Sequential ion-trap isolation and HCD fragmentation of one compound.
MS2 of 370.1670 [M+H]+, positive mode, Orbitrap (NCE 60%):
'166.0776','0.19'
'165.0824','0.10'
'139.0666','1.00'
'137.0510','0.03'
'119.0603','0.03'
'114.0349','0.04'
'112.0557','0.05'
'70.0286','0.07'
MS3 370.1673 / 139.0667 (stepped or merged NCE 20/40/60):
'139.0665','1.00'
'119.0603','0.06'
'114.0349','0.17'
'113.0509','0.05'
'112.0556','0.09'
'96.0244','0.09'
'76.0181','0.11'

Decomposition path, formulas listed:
C19H21FN5O2+, minus C12H13N3O2 gives C7H8FN2+
Question: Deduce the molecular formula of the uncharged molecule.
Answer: C19H20FN5O2
Question: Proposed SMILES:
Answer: O=C1NCCc2ccc(NC(=O)N3CCN(c4ncccc4F)CC3)cc21
